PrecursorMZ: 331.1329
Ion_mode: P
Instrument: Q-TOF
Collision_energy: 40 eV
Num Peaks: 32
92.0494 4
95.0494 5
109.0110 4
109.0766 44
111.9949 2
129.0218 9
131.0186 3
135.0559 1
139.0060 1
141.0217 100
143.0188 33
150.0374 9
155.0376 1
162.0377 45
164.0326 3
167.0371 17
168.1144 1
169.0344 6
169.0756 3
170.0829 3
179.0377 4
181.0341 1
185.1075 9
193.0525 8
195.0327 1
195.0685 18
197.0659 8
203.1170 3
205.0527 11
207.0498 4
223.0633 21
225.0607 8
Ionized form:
[M+H]+
Formulas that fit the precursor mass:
C17H19ClN4O (+2.7 ppm), C13H25Cl2FN2O2 (-6.3 ppm), C11H18N6O6 (-9.6 ppm); 63 CHNOPSFCl formulas within 10 ppm
Formula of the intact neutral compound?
C17H19ClN4O
2D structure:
Cc1ccnc(NC(=O)C2CCN(c3ncccc3Cl)CC2)c1
